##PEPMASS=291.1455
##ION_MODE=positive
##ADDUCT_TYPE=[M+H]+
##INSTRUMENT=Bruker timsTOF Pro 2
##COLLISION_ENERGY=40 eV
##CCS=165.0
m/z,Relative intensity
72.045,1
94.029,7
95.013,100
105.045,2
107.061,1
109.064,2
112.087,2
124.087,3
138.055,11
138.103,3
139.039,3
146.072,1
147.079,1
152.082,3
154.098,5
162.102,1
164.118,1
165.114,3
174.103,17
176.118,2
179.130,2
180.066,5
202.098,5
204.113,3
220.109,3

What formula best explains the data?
C14H18N4O3
Does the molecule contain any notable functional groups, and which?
amide, morpholine, furan
Any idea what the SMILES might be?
CCCc1n[nH]c(C2CN(C(=O)c3ccco3)CCO2)n1
Which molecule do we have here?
4-(furan-2-carbonyl)-2-(3-propyl-1H-1,2,4-triazol-5-yl)morpholine
